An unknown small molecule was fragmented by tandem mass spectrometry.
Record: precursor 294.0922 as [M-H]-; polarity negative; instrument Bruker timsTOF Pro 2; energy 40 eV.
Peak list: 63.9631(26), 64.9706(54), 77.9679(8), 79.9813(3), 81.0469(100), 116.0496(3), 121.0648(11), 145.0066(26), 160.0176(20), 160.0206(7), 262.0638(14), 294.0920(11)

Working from [M-H]-: M = 294.0922 + 1.0073 = 295.0995 Da.
Exam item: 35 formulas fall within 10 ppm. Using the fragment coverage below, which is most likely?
C13H17N3O3S +1.4 ppm, 95%
C10H18FN3O4S -2.5 ppm, 93%
C11H22NO4PS -4.2 ppm, 94%
Tie-break: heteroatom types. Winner C13H17N3O3S (+1.4 ppm, RDBE 7); runner-up C11H22NO4PS needs more element kinds.
Peak-by-peak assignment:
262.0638 C12H12N3O2S-, loss of CH4O
160.0176 C4H6N3O2S-, loss of C9H10O
145.0066 C4H5N2O2S-, loss of C9H11NO
121.0648 C8H9O-, loss of C5H7N3O2S
81.0469 C4H5N2-, loss of C9H11NO3S
64.9706 HO2S-, loss of C13H15N3O
63.9631 O2S-, loss of C13H16N3O
Possible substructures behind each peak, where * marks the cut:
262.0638 *Cc1ccc(CNS(=O)(=O)c2cn(C)cn2)cc1
160.0176 *NS(=O)(=O)c1cn(C)cn1
145.0066 *S(=O)(=O)c1cn(C)cn1
121.0648 *c1ccc(CCO)cc1
ID: O=S(=O)(NCc1ccc(CCO)cc1)c1cn(C)cn1  FORMULA: C13H17N3O3S
